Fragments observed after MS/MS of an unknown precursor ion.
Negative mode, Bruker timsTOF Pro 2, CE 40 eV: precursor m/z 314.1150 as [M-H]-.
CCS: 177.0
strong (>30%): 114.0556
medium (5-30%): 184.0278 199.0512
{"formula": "C16H17N3O4", "name": "(2R)-1-[2-(3-methyl-4-oxo-3,4-dihydrophthalazin-1-yl)acetyl]pyrrolidine-2-carboxylic acid", "smiles": "Cn1nc(CC(=O)N2CCCC2C(=O)O)c2ccccc2c1=O"}
